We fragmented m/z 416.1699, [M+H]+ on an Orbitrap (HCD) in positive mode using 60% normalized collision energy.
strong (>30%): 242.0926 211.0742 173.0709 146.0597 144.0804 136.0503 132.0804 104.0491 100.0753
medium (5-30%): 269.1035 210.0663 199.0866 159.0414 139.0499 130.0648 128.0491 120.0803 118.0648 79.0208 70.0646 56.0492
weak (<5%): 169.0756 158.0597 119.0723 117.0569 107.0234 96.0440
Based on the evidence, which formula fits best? C23H21N5O3. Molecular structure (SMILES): C(=O)(Cn1nc2cc(COC)nc(-c3ccccc3)n2c1=O)N1CCc2ccccc21.
